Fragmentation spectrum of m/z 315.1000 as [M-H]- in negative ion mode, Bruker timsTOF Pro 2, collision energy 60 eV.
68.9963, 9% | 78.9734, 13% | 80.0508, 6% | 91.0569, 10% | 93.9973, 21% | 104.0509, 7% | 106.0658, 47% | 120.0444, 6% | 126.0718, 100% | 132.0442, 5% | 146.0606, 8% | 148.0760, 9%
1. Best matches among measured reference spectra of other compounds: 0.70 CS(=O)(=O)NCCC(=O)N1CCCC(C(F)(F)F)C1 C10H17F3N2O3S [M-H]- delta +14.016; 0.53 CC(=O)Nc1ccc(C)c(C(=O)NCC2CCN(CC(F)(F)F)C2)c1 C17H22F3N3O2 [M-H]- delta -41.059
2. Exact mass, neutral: 316.1068
3. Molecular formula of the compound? C11H19F3N2O3S
4. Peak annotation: 148.0760 C9H10NO-, 126.0718 C7H9FN-, 106.0658 C7H8N-, 104.0509 C7H6N-, 93.9973 CH4NO2S-, 80.0508 C5H6N-, 78.9734 HNO2S-, 68.9963 CF3-
5. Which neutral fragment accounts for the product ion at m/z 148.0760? C2H8F3NO2S
6. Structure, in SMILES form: CC1C(C(F)(F)F)CCCN1C(=O)CCNS(C)(=O)=O
7. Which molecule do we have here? N-{3-[2-methyl-3-(trifluoromethyl)piperidin-1-yl]-3-oxopropyl}methanesulfonamide
